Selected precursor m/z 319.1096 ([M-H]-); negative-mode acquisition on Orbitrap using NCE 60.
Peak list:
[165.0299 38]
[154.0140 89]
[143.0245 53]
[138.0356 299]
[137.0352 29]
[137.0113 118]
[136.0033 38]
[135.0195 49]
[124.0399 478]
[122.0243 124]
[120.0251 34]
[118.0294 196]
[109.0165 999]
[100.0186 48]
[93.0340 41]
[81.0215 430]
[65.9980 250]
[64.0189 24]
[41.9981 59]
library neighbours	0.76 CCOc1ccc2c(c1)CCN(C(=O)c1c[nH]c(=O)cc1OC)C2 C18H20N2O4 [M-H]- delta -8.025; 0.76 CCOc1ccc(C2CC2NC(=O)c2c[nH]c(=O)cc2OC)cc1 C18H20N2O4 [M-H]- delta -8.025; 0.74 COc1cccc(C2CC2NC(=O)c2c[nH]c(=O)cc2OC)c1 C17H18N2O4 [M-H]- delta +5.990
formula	C16H17FN2O4
diagnostic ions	41.9981 = cyanate
rdbe	9
smiles	COc1ccc(C(C)NC(=O)c2c[nH]c(=O)cc2OC)cc1F
